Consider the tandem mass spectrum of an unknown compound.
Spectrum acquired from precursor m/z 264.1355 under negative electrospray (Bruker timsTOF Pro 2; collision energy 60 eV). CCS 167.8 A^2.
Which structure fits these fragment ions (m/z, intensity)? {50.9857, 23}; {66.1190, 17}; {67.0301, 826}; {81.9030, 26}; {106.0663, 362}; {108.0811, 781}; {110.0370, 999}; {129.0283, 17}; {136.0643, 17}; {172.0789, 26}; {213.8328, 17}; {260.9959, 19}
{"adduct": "[M-H]-", "formula": "C13H19N3O3", "name": "3-[(1-cyclopentyl-1H-pyrazol-5-yl)formamido]-2-methylpropanoic acid", "smiles": "CC(CNC(=O)c1ccnn1C1CCCC1)C(=O)O"}
